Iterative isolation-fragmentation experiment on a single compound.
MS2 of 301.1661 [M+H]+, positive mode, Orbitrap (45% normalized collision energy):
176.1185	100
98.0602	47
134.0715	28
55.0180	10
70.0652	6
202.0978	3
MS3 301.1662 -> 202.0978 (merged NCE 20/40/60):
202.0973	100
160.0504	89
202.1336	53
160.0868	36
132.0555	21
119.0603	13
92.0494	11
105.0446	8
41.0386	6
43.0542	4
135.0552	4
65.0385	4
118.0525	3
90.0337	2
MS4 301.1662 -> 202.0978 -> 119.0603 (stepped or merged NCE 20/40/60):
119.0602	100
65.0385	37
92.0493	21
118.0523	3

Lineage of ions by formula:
C16H21N4O2+ -(C5H9NO)-> C11H12N3O+ -(C4H5NO)-> C7H7N2+
Elemental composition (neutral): C16H20N4O2
Deduced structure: C1(C(=O)Nc2nc3ccccc3n2CCC)CCCC(=O)N1
